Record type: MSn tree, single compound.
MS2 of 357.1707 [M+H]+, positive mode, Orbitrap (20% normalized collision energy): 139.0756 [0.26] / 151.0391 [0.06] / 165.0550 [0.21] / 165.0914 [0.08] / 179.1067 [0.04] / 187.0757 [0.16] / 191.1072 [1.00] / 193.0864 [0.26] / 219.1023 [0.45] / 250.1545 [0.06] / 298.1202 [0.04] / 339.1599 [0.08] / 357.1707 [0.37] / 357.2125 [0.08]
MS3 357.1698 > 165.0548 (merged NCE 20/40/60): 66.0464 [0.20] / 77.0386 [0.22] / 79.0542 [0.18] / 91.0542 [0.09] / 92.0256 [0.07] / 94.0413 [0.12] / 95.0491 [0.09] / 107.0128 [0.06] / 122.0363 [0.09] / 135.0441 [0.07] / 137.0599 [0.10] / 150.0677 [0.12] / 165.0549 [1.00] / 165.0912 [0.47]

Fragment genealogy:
C21H25O5+ -(C12H16O2)-> C9H9O3+
1. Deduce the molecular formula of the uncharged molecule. C21H24O5
2. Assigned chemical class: Phenylpropanoids and polyketides / Stilbenes
3. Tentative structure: C=CCc1cc(OC)c(O)c(C(C)C(=O)c2ccc(OC)c(OC)c2)c1
4. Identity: Carinatone
5. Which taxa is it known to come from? Virola surinamensis, Virola pavonis, Virola carinata
